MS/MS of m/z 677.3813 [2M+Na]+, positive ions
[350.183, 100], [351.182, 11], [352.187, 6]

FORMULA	C19H25N3O2
FRAGMENTS	350.183 C19H25N3NaO2+
INSTRUMENT	Bruker timsTOF Pro 2
COLLISION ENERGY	20 eV
CCS	274.0
